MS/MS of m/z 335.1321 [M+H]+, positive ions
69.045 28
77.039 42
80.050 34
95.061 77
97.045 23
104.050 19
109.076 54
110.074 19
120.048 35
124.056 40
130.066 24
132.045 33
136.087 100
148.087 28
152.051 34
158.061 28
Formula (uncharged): C16H16F2N4O2
Elemental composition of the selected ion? C16H17F2N4O2+
Fragment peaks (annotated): 136.087 C7H10N3+; 132.045 C8H6NO+; 95.061 C5H7N2+; 80.050 C5H6N+; 77.039 C6H5+
Give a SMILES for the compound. Cc1nccc(NC2CCN(c3ccccc3OC(F)F)C2=O)n1
Instrument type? Bruker timsTOF Pro 2
Collision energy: 60 eV
Collision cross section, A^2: 175.6
